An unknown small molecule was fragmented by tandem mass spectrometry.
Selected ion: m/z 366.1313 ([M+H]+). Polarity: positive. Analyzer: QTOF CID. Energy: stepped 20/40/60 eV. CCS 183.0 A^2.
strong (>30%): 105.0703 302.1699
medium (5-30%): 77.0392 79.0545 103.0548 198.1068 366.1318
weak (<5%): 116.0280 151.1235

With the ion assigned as [M+H]+, the free molecule has mass 366.1313 - 1.0073 = 365.1240.
A 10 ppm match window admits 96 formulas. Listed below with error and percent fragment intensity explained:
C14H24FN3O3S2 -0.8 ppm, 100%
C15H28NO3PS2 -2.2 ppm, 100%
C17H23N3O2S2 +2.3 ppm, 100%
Result: C17H23N3O2S2 (+2.3 ppm, RDBE 8). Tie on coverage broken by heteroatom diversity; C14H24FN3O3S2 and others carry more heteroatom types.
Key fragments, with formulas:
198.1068 C9H16N3S+, loss of C8H8O2S
105.0703 C8H9+, loss of C9H15N3O2S2
103.0548 C8H7+, loss of C9H17N3O2S2
79.0545 C6H7+, loss of C11H17N3O2S2
77.0392 C6H5+, loss of C11H19N3O2S2; phenyl
Fragment-to-structure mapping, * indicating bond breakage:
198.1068 *Nc1nnc(CC2CCCCC2)s1
105.0703 *Cc1ccccc1C
103.0548 *Cc1ccccc1C
79.0545 *c1ccccc1*
It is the C17H23N3O2S2 compound drawn as Cc1ccccc1CS(=O)(=O)Nc1nnc(CC2CCCCC2)s1.
